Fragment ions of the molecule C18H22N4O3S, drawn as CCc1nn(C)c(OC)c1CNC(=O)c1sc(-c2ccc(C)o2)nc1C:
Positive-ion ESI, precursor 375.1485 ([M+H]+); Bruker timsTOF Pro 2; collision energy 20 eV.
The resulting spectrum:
DOMINANT (over 30%): 153.103 [C8H13N2O+] / 375.149 [C18H23N4O3S+] / 141.103 [C7H13N2O+] | INTERMEDIATE (5 to 30%): 206.027 [C10H8NO2S+] | MINOR (up to 5%): 235.054 [C11H11N2O2S+]
